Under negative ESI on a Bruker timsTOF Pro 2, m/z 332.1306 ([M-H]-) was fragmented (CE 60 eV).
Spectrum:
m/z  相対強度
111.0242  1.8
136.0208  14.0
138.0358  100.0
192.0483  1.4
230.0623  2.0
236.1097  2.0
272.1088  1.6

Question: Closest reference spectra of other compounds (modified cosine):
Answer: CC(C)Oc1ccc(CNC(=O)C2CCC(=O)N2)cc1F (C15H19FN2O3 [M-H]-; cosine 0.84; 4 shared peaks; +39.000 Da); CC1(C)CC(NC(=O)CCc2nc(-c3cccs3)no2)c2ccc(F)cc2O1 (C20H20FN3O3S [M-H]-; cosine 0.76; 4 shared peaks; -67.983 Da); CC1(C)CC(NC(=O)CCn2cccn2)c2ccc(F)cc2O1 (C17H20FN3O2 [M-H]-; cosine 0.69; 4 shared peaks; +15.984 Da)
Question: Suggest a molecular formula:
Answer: C18H20FNO4
Question: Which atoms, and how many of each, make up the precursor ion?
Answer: C18H19FNO4-
Question: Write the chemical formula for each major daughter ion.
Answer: 138.0358 C7H5FNO-; 136.0208 C7H3FNO-
Question: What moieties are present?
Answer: carboxylic acid; amide; methoxy; benzene ring; aryl fluoride
Question: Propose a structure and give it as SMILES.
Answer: COc1ccc(C(NC(=O)C2CC3C=CC2CC3)C(=O)O)cc1F
